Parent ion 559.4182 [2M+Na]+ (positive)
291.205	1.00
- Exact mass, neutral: 268.2151
- Based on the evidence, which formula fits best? C15H28N2O2
- Fragmentation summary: 291.205 C15H28N2NaO2+
- Determine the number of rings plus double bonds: 3
- Instrument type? Bruker timsTOF Pro 2
- CE: stepped 20/40/60 eV
- CCS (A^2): 233.1
